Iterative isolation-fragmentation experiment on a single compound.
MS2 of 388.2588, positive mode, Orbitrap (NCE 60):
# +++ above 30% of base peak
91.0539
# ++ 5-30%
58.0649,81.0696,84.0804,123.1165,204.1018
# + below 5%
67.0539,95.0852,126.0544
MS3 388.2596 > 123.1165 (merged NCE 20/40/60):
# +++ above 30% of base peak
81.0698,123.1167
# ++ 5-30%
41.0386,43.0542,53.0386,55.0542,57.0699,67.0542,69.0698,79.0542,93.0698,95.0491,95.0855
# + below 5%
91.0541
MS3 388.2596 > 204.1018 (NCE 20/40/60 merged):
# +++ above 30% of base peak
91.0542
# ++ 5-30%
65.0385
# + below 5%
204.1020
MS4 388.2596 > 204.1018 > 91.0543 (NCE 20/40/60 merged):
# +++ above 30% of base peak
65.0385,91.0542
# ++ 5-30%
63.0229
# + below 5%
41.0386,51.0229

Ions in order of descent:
C22H34N3O3+ -(C13H19N3O3)-> C9H15+
C22H34N3O3+ -(C10H20N2O)-> C12H14NO2+ -(C5H7NO2)-> C7H7+
Question: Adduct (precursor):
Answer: [M+H]+
Question: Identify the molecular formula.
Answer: C22H33N3O3
Question: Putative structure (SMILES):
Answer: N(C(=O)C1C(C)OCC(=O)N1Cc1ccccc1)C1CC(C)(C)NC(C)(C)C1
